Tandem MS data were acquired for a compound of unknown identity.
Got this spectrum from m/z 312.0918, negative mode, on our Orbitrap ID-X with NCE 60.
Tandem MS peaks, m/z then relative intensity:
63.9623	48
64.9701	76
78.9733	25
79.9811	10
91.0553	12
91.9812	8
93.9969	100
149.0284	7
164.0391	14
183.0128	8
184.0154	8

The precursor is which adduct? [M-H]-
Anyone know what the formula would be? C14H19NO5S
Candidate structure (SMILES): O=C(O)c1ccc(CCNS(=O)(=O)CC2CCCO2)cc1
